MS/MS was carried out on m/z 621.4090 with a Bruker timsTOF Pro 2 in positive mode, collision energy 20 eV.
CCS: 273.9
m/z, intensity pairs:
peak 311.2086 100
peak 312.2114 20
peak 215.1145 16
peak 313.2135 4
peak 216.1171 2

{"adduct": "[2M+H]+", "neutral_mass": "310.2005", "formula": "C15H26N4O3", "smiles": "C1CCCCCC1OC(C)C(=O)NCCCc1nc(=O)[nH][nH]1"}
